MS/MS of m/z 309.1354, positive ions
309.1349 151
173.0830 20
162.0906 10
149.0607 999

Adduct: [M+H]+
Candidate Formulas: C14H25FO2S2 (+0.4 ppm), C14H17FN4O3 (-1.1 ppm), C17H16N4O2 (+2.6 ppm); 36 CHNOPSFCl formulas within 10 ppm
Formula: C17H16N4O2
Fragments: 149.0607 C9H9O2+
Groups: benzene ring, pyridine
Smiles: CN(Cc1ccc2c(c1)OCCO2)c1ccc2nccnc2n1
Name: N-[(2,3-dihydro-1,4-benzodioxin-6-yl)methyl]-N-methylpyrido[2,3-b]pyrazin-6-amine
Instrument: Bruker timsTOF Pro 2
Collision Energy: 20 eV
Ccs: 169.4
